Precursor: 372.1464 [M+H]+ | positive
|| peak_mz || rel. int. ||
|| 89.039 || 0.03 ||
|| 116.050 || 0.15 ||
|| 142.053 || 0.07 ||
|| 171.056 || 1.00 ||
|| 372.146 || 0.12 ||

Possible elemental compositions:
C12H19FN9O2P (+2.1 ppm), C21H17N5O2 (+2.4 ppm), C16H25F4NS2 (+7.2 ppm), C12H27Cl2N7S (-9.3 ppm); 79 CHNOPSFCl formulas within 10 ppm
Formula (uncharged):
C21H17N5O2
What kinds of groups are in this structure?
amide; benzene ring; pyrazole; pyrimidine
2D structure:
Cc1cc(Oc2ncccn2)ccc1NC(=O)c1ccn(-c2ccccc2)n1
MS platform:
Bruker timsTOF Pro 2
CE:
20/40/60 eV combined
CCS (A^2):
199.5
